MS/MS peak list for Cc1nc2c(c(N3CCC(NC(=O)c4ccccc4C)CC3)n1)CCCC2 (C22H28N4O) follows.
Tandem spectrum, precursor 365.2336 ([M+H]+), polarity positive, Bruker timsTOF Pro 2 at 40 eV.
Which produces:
#m/z,intensidade [%]
91.055,13
119.050,100
164.119,8
176.119,37
230.166,16
365.234,36
Collision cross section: 195.4
